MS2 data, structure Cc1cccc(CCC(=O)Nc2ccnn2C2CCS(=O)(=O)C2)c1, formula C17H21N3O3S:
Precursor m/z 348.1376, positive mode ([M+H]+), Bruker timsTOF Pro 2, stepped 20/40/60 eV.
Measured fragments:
77.0393 26 C6H5+
84.0564 285 C3H6N3+
91.0548 74 C7H7+
103.0551 38 C8H7+
105.0704 330 C8H9+
117.0704 52 C9H9+
119.0169 217 C4H7O2S+
119.0862 464 C9H11+
147.0811 79 C10H11O+
202.0651 741
212.1190 87 C13H14N3+
230.1298 99 C13H16N3O+
348.1381 999 C17H22N3O3S+
CCS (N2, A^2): 175.9
